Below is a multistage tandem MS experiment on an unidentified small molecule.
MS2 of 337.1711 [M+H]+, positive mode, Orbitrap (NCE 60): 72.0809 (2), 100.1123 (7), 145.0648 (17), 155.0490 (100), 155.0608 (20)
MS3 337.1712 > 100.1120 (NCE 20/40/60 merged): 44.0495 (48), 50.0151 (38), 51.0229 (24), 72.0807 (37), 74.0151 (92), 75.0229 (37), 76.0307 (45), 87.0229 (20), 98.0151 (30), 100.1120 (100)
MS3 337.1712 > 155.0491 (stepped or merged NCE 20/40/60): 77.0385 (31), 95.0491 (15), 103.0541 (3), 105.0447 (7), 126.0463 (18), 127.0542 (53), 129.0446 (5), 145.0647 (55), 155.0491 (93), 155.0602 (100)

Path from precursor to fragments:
C21H22FN2O+ -(C10H15FN2)-> C11H7O+
{"formula": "C21H21FN2O", "smiles": "c1cc(F)ccc1C(CNC(=O)c1ccc2ccccc2c1)N(C)C"}
